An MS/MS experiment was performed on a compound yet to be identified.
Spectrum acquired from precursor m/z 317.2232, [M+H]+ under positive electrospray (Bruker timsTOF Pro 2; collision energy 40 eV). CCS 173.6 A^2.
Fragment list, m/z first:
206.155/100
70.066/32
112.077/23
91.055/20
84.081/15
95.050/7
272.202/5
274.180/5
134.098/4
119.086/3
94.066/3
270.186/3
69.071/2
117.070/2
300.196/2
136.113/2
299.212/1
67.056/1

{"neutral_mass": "316.2151", "fragments": "274.180 C17H24NO2+, 272.202 C18H26NO+, 206.155 C13H20NO+, 112.077 C6H10NO+, 95.050 C6H7O+, 91.055 C7H7+, 84.081 C5H10N+, 70.066 C4H8N+", "diagnostic_ions": "91.055 = benzyl/tropylium, 70.066 = pyrrolinium (proline/pyrrolidine immonium)", "formula": "C19H28N2O2", "rdbe": "7", "smiles": "NC1CCCC1C(=O)N1CCC(OCCCc2ccccc2)C1"}
